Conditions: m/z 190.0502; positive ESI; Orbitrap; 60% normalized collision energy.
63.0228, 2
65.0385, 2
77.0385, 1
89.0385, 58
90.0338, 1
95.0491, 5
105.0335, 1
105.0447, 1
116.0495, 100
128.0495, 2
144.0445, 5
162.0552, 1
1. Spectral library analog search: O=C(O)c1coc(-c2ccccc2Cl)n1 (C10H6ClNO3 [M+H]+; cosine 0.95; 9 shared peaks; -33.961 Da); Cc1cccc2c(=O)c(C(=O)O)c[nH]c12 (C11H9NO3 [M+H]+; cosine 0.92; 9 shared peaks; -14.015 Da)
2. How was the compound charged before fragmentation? [M+H]+
3. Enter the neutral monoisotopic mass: 189.0426
4. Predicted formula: C10H7NO3
5. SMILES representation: O=C(O)c1coc(-c2ccccc2)n1
